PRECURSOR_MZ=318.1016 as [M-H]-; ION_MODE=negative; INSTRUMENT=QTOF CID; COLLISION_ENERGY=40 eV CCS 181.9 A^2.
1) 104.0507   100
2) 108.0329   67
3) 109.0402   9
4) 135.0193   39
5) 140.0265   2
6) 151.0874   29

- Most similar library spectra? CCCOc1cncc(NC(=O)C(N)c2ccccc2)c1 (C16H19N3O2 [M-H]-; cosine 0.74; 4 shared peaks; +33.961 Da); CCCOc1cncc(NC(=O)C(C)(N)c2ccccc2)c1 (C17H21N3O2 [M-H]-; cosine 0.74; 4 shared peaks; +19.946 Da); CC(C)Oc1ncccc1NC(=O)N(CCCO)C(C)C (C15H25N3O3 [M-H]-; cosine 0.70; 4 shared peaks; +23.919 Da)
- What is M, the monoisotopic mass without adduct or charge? 319.1088
- Based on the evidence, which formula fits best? C16H18ClN3O2
- What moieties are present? amide, primary amine, benzene ring, pyridine, aryl chloride
- Output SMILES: CCCOc1cncc(NC(=O)C(N)c2cccc(Cl)c2)c1
